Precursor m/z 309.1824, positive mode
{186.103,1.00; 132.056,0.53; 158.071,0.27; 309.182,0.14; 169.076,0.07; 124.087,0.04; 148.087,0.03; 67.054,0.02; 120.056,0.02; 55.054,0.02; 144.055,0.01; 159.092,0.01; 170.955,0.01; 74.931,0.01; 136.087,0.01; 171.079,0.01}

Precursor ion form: [M+H]+. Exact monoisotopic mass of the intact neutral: 308.1749. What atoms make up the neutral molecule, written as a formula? C17H20N6. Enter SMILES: c1cnc(N2CCCC(N(C)c3ncc(C)cn3)C2)c(C#N)c1. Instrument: Orbitrap ID-X. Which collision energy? NCE 45.
